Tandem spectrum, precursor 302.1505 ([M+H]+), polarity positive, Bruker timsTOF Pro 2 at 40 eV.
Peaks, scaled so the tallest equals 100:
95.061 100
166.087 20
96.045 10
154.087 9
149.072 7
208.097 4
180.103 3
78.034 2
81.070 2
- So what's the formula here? C16H19N3O3
- Putative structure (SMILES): O=C(CCN1C(=O)C2CCCCC2C1=O)Nc1ccncc1
